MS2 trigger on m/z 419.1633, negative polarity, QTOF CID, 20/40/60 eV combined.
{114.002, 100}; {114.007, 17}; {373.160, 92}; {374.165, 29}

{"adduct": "[M+HCOO]-", "neutral_mass": "374.1664", "formula": "C20H26N2O3S", "fragments": "373.160 C20H25N2O3S-, 114.002 C4H4NOS-", "smiles": "Cc1csc(=O)n1CCC(=O)N1CCC(CCc2ccc(O)cc2)CC1"}
